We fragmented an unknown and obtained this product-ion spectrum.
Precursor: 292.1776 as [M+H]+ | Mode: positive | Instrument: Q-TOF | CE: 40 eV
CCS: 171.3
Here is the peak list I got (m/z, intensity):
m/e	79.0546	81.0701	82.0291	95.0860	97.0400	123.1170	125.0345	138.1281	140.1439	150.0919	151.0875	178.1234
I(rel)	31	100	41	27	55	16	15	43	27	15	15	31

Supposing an [M+H]+ ion, M works out to 292.1776 - 1.0073 = 291.1703 Da.
10 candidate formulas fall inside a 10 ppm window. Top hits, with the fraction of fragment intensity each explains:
C11H22FN5O3 -1.2 ppm, 82%
C14H21N5O2 +2.7 ppm, 100%
C12H26N3O3P -2.9 ppm, 82%
C11H25N5O2S -8.8 ppm, 82%
Since C14H21N5O2 explains more fragment intensity than any rival, it was chosen (+2.7 ppm, RDBE 7).
Diagnostic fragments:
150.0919 C9H12NO+, loss of C5H10N4O
140.1439 C9H18N+, loss of C5H4N4O2
138.1281 C9H16N+, loss of C5H6N4O2
123.1170 C9H15+, loss of C5H7N5O2
95.0860 C7H11+, loss of C7H11N5O2
82.0291 C4H4NO+, loss of C10H18N4O
81.0701 C6H9+, loss of C8H13N5O2
79.0546 C6H7+, loss of C8H15N5O2
Which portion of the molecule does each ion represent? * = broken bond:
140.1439 *N1CCCC1C1CCCC1
138.1281 *N1CCCC1C1CCCC1
123.1170 *CCCC(*)C1CCCC1
95.0860 *CC(*)C1CCCC1
Annotated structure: 2-[4-(2-cyclopentylpyrrolidine-1-carbonyl)-1H-1,2,3-triazol-1-yl]acetamide (C14H21N5O2), NC(=O)Cn1cc(C(=O)N2CCCC2C2CCCC2)nn1
